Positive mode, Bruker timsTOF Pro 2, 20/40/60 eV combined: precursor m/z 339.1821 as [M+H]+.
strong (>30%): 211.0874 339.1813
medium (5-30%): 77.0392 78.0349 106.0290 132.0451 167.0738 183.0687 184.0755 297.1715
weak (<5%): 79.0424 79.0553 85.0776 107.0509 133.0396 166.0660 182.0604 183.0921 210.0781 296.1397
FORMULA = C19H22N4O2
SMILES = CC(=O)N1CCN(Cc2cccc(NC(=O)c3ccncc3)c2)CC1
NAME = N-{3-[(4-acetylpiperazin-1-yl)methyl]phenyl}pyridine-4-carboxamide
